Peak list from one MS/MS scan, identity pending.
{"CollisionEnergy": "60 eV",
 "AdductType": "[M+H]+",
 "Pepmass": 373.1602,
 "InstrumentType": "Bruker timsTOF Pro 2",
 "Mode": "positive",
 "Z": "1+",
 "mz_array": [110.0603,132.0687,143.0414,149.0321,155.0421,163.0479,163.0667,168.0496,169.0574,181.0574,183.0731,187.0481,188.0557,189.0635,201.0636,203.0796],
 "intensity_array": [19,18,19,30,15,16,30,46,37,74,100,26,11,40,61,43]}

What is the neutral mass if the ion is [M+H]+? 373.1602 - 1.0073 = 372.1529 Da.
Accurate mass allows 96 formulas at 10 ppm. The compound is C15H19F3N6O2 (+2.1 ppm, 8 rings plus double bonds).
Product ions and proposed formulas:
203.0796 C9H10F3N2+, loss of C6H10N4O2
201.0636 C9H8F3N2+, loss of C6H12N4O2
189.0635 C8H8F3N2+, loss of C7H12N4O2
183.0731 C9H9F2N2+, loss of C6H11FN4O2
181.0574 C9H7F2N2+, loss of C6H13FN4O2
169.0574 C8H7F2N2+, loss of C7H13FN4O2
149.0321 C5H4F3N2+, loss of C10H16N4O2
Portions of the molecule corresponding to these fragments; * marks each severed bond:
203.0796 *CC1CCc2nc(C(F)(F)F)cn2C1
201.0636 *CC1CCc2nc(C(F)(F)F)cn2C1
189.0635 *C1CCc2nc(C(F)(F)F)cn2C1
The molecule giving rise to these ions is Cc1nc(CNC(=O)N(C)CC2CCc3nc(C(F)(F)F)cn3C2)no1 (C15H19F3N6O2).
